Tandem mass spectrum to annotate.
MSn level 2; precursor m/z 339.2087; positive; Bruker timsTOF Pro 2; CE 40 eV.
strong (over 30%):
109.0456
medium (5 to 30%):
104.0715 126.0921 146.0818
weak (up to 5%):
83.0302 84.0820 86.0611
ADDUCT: [M+H]+
FORMULA: C18H27FN2O3
NAME: 2-({4-[(4-fluorophenyl)methyl]-6,6-dimethylmorpholin-2-yl}methoxy)-N,N-dimethylacetamide
SMILES: CN(C)C(=O)COCC1CN(Cc2ccc(F)cc2)CC(C)(C)O1
